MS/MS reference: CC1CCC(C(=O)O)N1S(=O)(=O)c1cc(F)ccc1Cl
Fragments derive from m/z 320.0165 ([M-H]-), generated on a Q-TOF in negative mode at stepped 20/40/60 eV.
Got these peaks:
**30-100%** 128.9915 [C6H3ClF-]; 192.9530 [C6H3ClFO2S-]
**5-30%** 320.0163 [C12H12ClFNO4S-]
CCS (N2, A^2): 164.3
